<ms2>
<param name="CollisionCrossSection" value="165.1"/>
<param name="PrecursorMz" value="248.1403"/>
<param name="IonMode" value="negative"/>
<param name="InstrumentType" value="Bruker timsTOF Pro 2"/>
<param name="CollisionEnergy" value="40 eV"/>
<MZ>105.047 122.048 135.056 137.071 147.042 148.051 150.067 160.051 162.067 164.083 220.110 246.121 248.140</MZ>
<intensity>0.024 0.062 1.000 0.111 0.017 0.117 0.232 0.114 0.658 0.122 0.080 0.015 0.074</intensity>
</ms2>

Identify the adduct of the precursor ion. [M-H]-
Which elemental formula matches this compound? C13H19N3O2
Give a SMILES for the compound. Cc1nc(O)c2c(n1)CN(CC(O)C1CCC1)C2
Name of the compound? 6-(2-cyclobutyl-2-hydroxyethyl)-2-methyl-5H,6H,7H-pyrrolo[3,4-d]pyrimidin-4-ol
